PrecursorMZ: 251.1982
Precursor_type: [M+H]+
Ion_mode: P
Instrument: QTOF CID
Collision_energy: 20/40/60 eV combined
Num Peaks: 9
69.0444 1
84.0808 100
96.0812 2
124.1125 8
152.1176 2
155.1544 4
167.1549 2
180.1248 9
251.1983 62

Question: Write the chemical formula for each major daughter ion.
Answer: 180.1248 C8H14N5+; 124.1125 C8H14N+; 84.0808 C5H10N+
Question: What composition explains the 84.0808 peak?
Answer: C5H10N+
Question: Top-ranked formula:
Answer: C12H22N6
Question: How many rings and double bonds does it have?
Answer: 5
Question: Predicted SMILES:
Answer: Cn1nnc(CN2CCC(CN3CCCC3)C2)n1
